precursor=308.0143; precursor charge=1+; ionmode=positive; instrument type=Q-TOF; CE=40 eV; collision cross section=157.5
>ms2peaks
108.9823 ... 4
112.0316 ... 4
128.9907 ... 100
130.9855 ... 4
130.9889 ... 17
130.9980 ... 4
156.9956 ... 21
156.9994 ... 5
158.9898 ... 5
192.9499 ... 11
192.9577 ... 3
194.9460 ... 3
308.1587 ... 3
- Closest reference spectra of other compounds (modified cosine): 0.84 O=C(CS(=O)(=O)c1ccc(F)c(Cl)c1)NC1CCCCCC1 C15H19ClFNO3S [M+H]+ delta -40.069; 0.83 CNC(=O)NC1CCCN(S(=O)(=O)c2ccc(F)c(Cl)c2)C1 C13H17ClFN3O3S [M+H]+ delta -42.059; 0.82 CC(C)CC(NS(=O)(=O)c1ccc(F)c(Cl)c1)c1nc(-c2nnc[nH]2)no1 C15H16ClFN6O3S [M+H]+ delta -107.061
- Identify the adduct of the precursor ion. [M+H]+
- How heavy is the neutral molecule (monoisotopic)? 307.0081
- Determine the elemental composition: C11H11ClFNO4S
- Formula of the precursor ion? C11H12ClFNO4S+
- Substructures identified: carboxylic acid; sulfonamide; benzene ring; pyrrolidine; aryl fluoride; aryl chloride
- Name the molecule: 1-(3-chloro-4-fluorobenzenesulfonyl)pyrrolidine-2-carboxylic acid
- Assigned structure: O=C(O)C1CCCN1S(=O)(=O)c1ccc(F)c(Cl)c1
